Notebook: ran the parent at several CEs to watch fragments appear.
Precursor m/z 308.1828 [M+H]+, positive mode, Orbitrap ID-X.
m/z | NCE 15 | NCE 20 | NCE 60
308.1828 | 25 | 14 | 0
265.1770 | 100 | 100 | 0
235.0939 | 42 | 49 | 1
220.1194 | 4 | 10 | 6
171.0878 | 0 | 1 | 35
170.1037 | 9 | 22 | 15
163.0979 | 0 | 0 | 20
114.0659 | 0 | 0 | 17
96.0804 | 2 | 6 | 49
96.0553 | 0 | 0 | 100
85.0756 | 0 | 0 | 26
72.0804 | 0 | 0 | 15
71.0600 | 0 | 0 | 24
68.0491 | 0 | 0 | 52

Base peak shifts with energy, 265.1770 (C12H21N6O+) first, then 96.0553 (C4H6N3+) at the top of the ramp.
Main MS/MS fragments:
265.1770 C12H21N6O+, 235.0939 C9H11N6O2+, 220.1194 C10H14N5O+, 170.1037 C6H12N5O+, 96.0804 C6H10N+, 96.0553 C4H6N3+, 72.0804 C4H10N+, 68.0491 C4H6N+
Assigned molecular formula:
C13H21N7O2
What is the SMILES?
CCN(CC)C(=O)CN(C#N)c1nc(OC)nc(N(C)C)n1
